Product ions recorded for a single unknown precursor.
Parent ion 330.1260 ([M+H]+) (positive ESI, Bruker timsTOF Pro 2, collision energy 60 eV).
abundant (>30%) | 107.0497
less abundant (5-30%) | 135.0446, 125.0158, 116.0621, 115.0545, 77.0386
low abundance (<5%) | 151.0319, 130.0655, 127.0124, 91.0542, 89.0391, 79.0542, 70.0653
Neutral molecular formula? C19H20ClNO2. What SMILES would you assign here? O=C(O)c1ccc(CN2CCCC2Cc2ccccc2Cl)cc1.
